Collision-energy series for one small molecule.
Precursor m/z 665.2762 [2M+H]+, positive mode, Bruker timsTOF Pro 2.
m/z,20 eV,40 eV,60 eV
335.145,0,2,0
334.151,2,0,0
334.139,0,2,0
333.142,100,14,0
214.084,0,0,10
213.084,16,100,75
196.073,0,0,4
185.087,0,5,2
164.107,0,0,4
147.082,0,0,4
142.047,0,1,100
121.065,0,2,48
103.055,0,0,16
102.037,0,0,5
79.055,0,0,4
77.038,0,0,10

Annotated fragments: 213.084 C10H11F2N2O+; 142.047 C7H6F2N+; 121.065 C8H9O+
Which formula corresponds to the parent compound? C18H18F2N2O2
Any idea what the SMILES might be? O=C1C(NC(CO)c2ccccc2)CCN1c1c(F)cccc1F
